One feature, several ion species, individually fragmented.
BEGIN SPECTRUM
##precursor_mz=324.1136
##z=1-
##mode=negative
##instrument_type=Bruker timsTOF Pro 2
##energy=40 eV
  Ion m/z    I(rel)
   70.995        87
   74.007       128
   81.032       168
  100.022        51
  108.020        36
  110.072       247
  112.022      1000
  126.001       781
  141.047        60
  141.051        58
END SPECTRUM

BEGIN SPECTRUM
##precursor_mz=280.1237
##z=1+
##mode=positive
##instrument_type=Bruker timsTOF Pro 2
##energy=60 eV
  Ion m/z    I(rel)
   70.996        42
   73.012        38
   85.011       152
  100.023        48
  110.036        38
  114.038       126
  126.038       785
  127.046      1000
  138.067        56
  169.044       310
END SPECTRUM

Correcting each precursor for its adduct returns 279.1154 from 324.1136 as [M+HCOO]-, 279.1164 from 280.1237 as [M+H]+.
Molecular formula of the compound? C12H17N5OS
Assign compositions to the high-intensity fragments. from the [M+HCOO]- precursor, 141.051 C6H9N2S-; 112.022 C5H6NS-; 110.072 C5H8N3-; 108.020 C4H2N3O-; 100.022 C4H6NS-
Write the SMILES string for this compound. CCn1cc(NC(=O)NCc2sc(C)nc2C)cn1
